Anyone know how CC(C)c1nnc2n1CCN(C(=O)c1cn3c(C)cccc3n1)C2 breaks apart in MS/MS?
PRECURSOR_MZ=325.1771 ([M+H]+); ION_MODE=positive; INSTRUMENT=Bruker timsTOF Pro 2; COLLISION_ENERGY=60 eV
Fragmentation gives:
76.0186 [2]  77.0391 [8]  78.0343 [6]  103.0299 [14] [C6H3N2+]  104.0500 [48]  105.0491 [6]  131.0611 [100] [C8H7N2+]  159.0557 [65] [C9H7N2O+]
CCS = 182.0
